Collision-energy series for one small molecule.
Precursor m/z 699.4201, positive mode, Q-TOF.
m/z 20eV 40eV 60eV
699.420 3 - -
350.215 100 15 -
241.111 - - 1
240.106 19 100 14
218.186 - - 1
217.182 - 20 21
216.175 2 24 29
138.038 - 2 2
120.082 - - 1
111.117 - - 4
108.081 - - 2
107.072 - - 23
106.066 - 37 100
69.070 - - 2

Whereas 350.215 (C20H32NO2S+) is the most intense fragment under gentle conditions, 106.066 (C7H8N+) prevails under harsh ones.
{"adduct": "[2M+H]+", "fragments": "350.215 C20H32NO2S+, 240.106 C12H18NO2S+, 216.175 C15H22N+, 106.066 C7H8N+", "formula": "C20H31NO2S", "smiles": "O=S(Cc1cccc(NC2CCCCCCC2)c1)C1CCOCC1"}
